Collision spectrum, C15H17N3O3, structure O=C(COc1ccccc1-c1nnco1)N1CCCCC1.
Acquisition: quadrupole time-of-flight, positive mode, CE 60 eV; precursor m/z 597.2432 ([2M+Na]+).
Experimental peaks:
strong (>30%): 310.1166
medium (5-30%): 267.1102
weak (<5%): 184.0282
CCS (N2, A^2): 236.7
